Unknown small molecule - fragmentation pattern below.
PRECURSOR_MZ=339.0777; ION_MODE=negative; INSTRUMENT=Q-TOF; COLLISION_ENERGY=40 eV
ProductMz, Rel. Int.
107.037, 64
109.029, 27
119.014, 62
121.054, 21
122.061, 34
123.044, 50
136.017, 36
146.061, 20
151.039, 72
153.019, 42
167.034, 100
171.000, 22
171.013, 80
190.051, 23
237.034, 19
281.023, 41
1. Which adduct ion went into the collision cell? [M-H]-
2. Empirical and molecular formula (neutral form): C13H16N4O5S
3. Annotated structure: CCn1nncc1CNS(=O)(=O)c1ccc(C(=O)O)c(OC)c1
